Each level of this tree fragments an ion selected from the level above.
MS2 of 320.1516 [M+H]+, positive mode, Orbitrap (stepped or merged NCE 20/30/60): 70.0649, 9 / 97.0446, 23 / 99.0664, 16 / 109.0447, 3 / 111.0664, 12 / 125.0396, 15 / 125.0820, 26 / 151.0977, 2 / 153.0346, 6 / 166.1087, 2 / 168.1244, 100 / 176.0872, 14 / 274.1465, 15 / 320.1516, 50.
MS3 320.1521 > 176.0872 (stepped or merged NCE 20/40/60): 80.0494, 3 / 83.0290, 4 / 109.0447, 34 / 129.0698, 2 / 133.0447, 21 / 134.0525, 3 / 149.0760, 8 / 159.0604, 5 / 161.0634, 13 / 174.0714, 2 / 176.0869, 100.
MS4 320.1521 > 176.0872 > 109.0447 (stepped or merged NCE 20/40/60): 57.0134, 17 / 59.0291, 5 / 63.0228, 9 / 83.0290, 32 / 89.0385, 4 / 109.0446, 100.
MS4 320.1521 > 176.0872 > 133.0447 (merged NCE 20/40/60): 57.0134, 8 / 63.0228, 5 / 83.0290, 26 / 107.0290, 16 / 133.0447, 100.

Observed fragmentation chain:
C15H19FN5O2+ -(C4H8N4O2)-> C11H11FN+ -(C4H5N)-> C7H6F+
C15H19FN5O2+ -(C4H8N4O2)-> C11H11FN+ -(C2H5N)-> C9H6F+
formula	C15H18FN5O2
smiles	Cn1cnnc1N1CCN(C(C(=O)O)c2ccc(F)cc2)CC1
name	2-(4-fluorophenyl)-2-[4-(4-methyl-4H-1,2,4-triazol-3-yl)piperazin-1-yl]acetic acid
